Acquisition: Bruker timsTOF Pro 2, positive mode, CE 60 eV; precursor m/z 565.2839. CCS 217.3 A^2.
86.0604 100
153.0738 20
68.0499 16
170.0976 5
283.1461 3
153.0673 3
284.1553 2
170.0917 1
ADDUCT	[2M+H]+
FORMULA	C14H19FN2O3
FRAGMENTS	170.0976 C9H13FNO+; 86.0604 C4H8NO+; 68.0499 C4H6N+
SMILES	COc1ccc(CCNC(=O)C2CC(O)CN2)cc1F
